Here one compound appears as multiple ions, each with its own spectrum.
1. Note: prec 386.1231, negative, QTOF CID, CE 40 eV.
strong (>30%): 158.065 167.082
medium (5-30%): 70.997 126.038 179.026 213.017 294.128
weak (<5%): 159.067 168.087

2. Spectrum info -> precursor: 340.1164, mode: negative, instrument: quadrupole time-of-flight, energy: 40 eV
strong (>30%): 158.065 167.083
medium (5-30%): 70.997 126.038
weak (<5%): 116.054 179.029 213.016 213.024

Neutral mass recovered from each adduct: 341.1249 from 386.1231 as [M+HCOO]-, 341.1237 from 340.1164 as [M-H]-.
Formula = C15H23N3O2S2
Fragments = from the [M+HCOO]- precursor, 213.017 C8H9N2OS2-; 167.082 C8H11N2O2-; 158.065 C7H12NOS-; 126.038 C6H8NS-; 70.997 C3H3S-
Smiles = C(=O)(c1sc(CC)nc1C)N1CSCC1C(=O)NC(C)CC
